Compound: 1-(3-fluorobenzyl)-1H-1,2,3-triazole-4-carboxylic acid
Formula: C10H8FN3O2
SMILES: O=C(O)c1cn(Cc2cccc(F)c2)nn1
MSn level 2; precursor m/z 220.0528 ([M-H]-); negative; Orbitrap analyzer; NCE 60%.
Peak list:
# high [above 30% of base peak]
75.0235	95.0299
# mid [5-30%]
100.0188	82.0294	70.9935
